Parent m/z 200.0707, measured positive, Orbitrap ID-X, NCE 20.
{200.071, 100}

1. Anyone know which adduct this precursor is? [M+H-H2O]+
2. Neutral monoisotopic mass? 217.0739
3. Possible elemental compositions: C12H11NO3 (+0.4 ppm), C7H14F3NOS (-3.8 ppm), C9H12FNO4 (-4.8 ppm); 5 CHNOPSFCl formulas within 5 ppm
4. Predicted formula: C12H11NO3
